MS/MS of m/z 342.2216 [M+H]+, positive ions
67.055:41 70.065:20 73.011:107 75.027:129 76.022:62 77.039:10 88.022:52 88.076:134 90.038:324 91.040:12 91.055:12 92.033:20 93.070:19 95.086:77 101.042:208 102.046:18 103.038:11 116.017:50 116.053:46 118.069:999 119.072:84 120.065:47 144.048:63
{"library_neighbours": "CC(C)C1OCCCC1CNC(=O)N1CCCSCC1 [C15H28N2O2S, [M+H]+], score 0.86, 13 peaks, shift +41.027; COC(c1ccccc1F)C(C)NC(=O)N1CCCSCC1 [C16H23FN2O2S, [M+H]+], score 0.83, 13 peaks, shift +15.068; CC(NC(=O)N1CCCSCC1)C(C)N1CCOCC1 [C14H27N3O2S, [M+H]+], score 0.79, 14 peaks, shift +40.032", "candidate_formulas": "C17H31N3O2S (+1.8 ppm), C19H32ClNO2 (+6.3 ppm), C17H28FN3O3 (+8.4 ppm); 25 CHNOPSFCl formulas within 10 ppm", "formula": "C17H31N3O2S", "rdbe": "4", "smiles": "C1CCCC(CNC(=O)N2CCCSCC2)(N2CCOCC2)C1", "instrument": "Bruker timsTOF Pro 2", "collision_energy": "60 eV", "ccs": "178.4"}
